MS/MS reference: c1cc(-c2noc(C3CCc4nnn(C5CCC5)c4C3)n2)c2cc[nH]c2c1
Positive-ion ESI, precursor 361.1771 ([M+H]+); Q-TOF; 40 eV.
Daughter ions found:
Peak m/z = 67.054, 77.039, 94.065, 106.065, 116.049, 117.058, 122.069, 131.061, 134.072, 150.067, 156.056, 158.072, 170.072, 176.119, 184.051, 204.114
I = 19, 12, 51, 15, 11, 21, 60, 12, 19, 39, 16, 100, 40, 46, 12, 17
CCS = 189.7
